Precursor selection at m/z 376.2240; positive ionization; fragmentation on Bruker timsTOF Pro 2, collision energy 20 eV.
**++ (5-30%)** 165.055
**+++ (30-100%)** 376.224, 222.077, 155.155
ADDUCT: [M+H]+
NEUTRAL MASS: 375.2158
FORMULA: C20H29N3O4
PRECURSOR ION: C20H30N3O4+
FRAGMENTS: 222.077 C11H12NO4+, 165.055 C9H9O3+, 155.155 C9H19N2+
GROUPS: amide, methoxy, tertiary amine, benzene ring, piperidine, piperazine
SMILES: COc1ccc(C(=O)NCC(=O)N2CC3CCCCN3CC2C)cc1OC
NAME: 3,4-dimethoxy-N-(2-{3-methyl-octahydro-1H-pyrido[1,2-a]pyrazin-2-yl}-2-oxoethyl)benzamide
